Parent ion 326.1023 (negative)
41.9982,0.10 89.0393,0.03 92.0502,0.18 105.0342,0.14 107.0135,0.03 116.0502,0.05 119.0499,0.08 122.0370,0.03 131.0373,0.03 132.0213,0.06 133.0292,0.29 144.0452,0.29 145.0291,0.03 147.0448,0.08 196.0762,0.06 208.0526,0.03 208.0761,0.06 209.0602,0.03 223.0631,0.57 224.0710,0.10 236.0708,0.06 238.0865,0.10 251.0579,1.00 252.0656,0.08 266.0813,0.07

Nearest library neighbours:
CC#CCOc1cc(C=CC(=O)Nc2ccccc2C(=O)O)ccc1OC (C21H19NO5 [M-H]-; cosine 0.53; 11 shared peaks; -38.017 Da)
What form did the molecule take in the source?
[M-H]-
Formula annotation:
C18H17NO5
Identify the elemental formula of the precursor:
C18H16NO5-
Diagnostic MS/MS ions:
41.9982 = cyanate
Structural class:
Cinnamic acid amides
Deduced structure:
COc1ccc(C=CC(=O)Nc2ccccc2C(=O)O)cc1OC
Title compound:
tranilast
Instrument:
Orbitrap ID-X
CE:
NCE 60%
